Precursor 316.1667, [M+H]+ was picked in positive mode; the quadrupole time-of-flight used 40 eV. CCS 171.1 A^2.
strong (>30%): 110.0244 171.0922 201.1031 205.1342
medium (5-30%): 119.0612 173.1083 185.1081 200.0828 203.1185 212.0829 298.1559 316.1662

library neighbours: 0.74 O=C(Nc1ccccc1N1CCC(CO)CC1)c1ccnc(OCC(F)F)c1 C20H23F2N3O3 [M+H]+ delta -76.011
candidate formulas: C17H21N3O3 (+3.6 ppm), C17H21F4N (-5.0 ppm), C10H26FN5OS2 (+10.0 ppm); 33 CHNOPSFCl formulas within 10 ppm
formula: C17H21N3O3
smiles: Cc1ocnc1C(=O)Nc1ccccc1N1CCC(CO)CC1
name: N-{2-[4-(hydroxymethyl)piperidin-1-yl]phenyl}-5-methyl-1,3-oxazole-4-carboxamide
